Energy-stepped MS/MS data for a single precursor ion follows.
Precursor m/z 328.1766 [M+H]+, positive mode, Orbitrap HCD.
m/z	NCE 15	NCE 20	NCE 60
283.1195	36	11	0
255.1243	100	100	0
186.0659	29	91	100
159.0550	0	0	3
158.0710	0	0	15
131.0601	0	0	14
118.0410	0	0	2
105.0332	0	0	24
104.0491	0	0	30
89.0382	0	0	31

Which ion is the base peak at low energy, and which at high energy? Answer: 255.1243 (C14H15N4O+) and 186.0659 (C10H8N3O+), respectively.
{"fragments": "283.1195 C15H15N4O2+, 255.1243 C14H15N4O+, 186.0659 C10H8N3O+, 158.0710 C9H8N3+, 105.0332 C7H5O+, 104.0491 C7H6N+, 89.0382 C7H5+", "formula": "C17H21N5O2", "smiles": "O=C(c1ccc(Cn2cncn2)cc1)N1CCCC1C(=O)N(C)C"}
